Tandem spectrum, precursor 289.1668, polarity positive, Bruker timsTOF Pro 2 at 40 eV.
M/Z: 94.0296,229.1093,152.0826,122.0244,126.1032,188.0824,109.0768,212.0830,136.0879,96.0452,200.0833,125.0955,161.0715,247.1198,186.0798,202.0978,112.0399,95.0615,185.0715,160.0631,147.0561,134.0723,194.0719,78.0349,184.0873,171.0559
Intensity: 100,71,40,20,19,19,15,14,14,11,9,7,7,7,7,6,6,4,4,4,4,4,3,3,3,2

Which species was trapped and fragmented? [M+H]+
Mass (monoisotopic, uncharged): 288.1586
Annotate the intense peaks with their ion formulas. 229.1093 C12H13N4O+, 212.0830 C12H10N3O+, 152.0826 C7H10N3O+, 136.0879 C7H10N3+, 126.1032 C6H12N3+, 122.0244 C6H4NO2+, 109.0768 C6H9N2+, 94.0296 C5H4NO+
What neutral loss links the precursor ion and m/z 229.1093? C3H8O
Top-ranked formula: C15H20N4O2
Compound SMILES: Cc1nn(C)c(C)c1NC(=O)c1cccc(OC(C)C)n1
